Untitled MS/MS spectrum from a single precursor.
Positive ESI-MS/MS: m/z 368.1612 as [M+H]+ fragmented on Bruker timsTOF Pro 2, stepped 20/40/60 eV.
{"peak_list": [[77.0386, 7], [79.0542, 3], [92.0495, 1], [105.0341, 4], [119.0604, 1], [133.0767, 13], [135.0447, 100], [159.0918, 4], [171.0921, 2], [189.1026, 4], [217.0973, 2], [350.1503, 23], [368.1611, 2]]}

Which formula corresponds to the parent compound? C20H21N3O4. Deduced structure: CC1CN(CC(=O)NCc2ccc3c(c2)OCO3)c2ccccc2NC1=O.
